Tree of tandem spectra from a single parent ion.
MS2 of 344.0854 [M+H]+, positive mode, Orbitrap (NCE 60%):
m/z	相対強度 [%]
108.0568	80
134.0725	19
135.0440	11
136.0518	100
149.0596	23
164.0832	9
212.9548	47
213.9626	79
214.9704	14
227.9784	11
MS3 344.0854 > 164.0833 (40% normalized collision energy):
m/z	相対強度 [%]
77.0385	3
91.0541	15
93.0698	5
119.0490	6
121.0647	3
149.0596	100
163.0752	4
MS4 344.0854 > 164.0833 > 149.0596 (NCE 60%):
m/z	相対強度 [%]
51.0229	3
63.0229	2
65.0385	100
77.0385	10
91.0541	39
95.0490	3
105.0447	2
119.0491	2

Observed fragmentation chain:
C15H23BrNO3+ -(C5H11BrNO)-> C10H12O2+ -(CH3)-> C9H9O2+
What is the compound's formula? C15H22BrNO3. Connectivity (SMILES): CCOc1c(CNCC2CCCO2)cc(Br)cc1OC.
